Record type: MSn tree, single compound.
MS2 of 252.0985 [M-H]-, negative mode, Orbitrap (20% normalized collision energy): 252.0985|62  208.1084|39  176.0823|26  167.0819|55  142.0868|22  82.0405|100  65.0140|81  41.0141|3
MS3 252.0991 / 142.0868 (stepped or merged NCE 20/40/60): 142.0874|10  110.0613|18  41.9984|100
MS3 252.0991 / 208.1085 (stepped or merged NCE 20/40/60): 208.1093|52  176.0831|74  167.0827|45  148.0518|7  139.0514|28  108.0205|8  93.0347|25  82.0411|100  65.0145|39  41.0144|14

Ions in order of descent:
C11H14N3O4-, minus C4H2N2O2 gives C7H12NO2-
C11H14N3O4-, minus CO2 gives C10H14N3O2-
FORMULA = C11H15N3O4
SMILES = COC1(CC(=O)Nc2cc(C(=O)O)[nH]n2)CCC1
NAME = 5-[2-(1-methoxycyclobutyl)acetamido]-1H-pyrazole-3-carboxylic acid
